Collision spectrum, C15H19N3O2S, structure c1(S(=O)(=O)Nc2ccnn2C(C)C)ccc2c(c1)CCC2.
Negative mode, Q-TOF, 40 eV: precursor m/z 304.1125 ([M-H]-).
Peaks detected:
[[63.963,0.05], [82.041,0.03], [108.056,0.04], [117.071,0.09], [123.080,0.07], [133.066,0.04], [181.033,1.00], [197.095,0.07], [198.103,0.08], [260.051,0.05], [261.056,0.03], [262.066,0.11], [304.113,0.30]]
